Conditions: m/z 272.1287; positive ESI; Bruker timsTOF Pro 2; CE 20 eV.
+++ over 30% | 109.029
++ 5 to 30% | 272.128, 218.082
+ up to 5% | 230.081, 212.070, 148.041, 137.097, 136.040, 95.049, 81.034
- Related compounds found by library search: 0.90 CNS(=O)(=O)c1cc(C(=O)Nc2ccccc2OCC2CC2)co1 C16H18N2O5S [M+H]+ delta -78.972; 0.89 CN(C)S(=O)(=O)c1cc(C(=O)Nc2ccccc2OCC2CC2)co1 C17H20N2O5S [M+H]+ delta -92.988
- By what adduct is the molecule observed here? [M+H]+
- What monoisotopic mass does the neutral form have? 271.1208
- Formula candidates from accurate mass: C9H17N7OS (-0.4 ppm), C16H17NO3 (+2.1 ppm), C8H21N3O5S (+4.5 ppm); 20 CHNOPSFCl formulas within 10 ppm
- Identify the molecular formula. C16H17NO3
- Formula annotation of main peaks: 230.081 C13H12NO3+; 218.082 C12H12NO3+; 109.029 C6H5O2+
- Predicted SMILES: Cc1cc(C(=O)Nc2ccccc2OCC2CC2)co1
- Record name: N-[2-(cyclopropylmethoxy)phenyl]-5-methylfuran-3-carboxamide
